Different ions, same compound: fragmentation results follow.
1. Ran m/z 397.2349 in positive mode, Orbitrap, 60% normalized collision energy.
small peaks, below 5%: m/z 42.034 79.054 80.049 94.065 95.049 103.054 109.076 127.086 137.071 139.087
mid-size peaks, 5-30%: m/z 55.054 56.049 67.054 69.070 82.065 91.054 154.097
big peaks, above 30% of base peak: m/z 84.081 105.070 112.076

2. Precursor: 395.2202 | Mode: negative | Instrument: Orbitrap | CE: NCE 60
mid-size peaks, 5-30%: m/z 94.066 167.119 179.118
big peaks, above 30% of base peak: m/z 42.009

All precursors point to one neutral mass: 396.2276 from 397.2349 as [M+H]+, 396.2275 from 395.2202 as [M-H]-.
- Chemical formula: C21H28N6O2
- Note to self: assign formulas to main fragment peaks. from the [M-H]- precursor, 179.118 C10H15N2O-, 167.119 C9H15N2O-, 94.066 C6H8N-
- Compound: N-[1-(3-phenylpropanoyl)piperidin-4-yl]-5H,6H,7H,8H,9H-[1,2,3,4]tetrazolo[1,5-a]azepine-7-carboxamide
- Structure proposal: O=C(NC1CCN(C(=O)CCc2ccccc2)CC1)C1CCc2nnnn2CC1
